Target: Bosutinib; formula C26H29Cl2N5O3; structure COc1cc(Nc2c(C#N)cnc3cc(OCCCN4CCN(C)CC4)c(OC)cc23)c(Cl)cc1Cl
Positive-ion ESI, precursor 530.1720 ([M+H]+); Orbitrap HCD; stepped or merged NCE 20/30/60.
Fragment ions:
MZ	abundance	Annotation
70.065	23	C4H8N+
113.107	32	C6H13N2+
141.139	100	C8H17N2+
